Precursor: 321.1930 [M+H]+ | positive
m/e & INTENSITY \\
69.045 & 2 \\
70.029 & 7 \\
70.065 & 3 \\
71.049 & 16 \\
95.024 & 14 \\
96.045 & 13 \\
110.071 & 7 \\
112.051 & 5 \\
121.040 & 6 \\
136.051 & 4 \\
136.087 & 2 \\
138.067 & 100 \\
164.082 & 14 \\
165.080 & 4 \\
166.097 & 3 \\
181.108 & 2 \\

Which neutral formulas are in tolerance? C14H29N2O4P (-2.4 ppm), C16H24N4O3 (+2.8 ppm), C14H21FN8 (-5.0 ppm), C9H21FN10O2 (+7.6 ppm), C11H22F2N8O (-8.6 ppm); 19 CHNOPSFCl formulas within 10 ppm. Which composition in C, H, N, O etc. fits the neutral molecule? C16H24N4O3. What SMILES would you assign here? CCOc1ccnc(N2CCN(C(=O)CC3CCCO3)CC2)n1. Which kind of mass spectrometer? Bruker timsTOF Pro 2. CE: 60 eV. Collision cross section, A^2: 170.3.
